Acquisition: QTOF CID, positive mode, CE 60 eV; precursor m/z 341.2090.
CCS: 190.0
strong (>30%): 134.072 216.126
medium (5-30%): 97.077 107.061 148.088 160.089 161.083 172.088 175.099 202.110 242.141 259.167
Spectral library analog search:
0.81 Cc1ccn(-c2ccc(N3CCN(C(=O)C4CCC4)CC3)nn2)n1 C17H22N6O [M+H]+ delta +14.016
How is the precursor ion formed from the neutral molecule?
[M+H]+
Give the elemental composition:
C18H24N6O
The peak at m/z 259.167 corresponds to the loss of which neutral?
C5H6O
Molecular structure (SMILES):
Cc1cc(C)n(-c2ccc(N3CCN(C(=O)C4CCC4)CC3)nn2)n1
Any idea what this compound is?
3-(4-cyclobutanecarbonylpiperazin-1-yl)-6-(3,5-dimethyl-1H-pyrazol-1-yl)pyridazine
